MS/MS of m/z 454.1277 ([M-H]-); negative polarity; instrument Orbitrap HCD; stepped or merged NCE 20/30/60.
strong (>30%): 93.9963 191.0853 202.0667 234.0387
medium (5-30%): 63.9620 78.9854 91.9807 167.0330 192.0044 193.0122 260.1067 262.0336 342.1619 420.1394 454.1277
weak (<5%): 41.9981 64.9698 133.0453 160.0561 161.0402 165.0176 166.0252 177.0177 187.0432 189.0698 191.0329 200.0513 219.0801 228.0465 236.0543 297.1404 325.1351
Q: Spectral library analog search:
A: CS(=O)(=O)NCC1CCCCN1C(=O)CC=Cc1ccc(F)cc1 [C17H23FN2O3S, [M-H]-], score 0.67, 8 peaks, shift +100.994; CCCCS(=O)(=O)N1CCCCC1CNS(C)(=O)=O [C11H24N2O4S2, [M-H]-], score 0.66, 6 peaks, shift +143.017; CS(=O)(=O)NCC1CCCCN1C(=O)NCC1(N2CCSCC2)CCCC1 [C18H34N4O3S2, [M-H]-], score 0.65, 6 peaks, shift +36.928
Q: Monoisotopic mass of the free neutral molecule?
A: 455.1349
Q: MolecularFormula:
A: C20H26FN3O4S2
Q: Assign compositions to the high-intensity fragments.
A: 191.0853 C7H15N2O2S-, 93.9963 CH4NO2S-, 78.9854 CH3O2S-
Q: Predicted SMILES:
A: CS(=O)(=O)NCC1CCCCN1C(=O)C1CSC2(c3ccc(F)cc3)CCC(=O)N12
